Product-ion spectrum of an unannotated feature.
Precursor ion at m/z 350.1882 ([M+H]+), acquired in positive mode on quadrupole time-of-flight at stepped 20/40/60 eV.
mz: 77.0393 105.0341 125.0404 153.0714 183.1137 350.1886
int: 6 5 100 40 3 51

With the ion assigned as [M+H]+, the free molecule has mass 350.1882 - 1.0073 = 349.1809.
Mass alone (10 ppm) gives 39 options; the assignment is C18H24FN3O3, error +2.2 ppm, RDBE 8.
Fragment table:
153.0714 C9H10FO+, loss of C9H15N3O2
125.0404 C7H6FO+, loss of C11H19N3O2
Fragment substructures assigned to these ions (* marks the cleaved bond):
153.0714 *Cc1ccc(OCC)c(F)c1
In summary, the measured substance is CCOc1ccc(CN2CC(N3CC(C(=O)NC)CC3=O)C2)cc1F, of composition C18H24FN3O3.
